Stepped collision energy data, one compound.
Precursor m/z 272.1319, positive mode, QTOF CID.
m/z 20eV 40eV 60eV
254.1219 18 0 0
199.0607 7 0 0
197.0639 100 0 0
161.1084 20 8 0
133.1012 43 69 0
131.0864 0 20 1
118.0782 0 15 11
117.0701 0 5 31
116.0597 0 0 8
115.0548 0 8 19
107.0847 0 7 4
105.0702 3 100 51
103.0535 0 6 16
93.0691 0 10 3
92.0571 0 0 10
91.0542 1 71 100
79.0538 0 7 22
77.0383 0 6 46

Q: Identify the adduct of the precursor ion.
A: [M+H]+
Q: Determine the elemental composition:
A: C13H21NO3S
Q: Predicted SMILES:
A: CC(O)CNS(=O)(=O)c1ccc(C(C)(C)C)cc1
